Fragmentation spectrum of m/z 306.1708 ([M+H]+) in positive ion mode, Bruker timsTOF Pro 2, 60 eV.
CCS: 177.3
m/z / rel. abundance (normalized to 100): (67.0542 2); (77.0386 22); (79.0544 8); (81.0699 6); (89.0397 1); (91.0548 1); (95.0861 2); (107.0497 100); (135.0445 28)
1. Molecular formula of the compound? C17H23NO4
2. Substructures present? carboxylic acid, amide, benzene ring
3. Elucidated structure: CC1CCC(CCC(=O)N(C)Cc2ccc(C(=O)O)cc2)O1
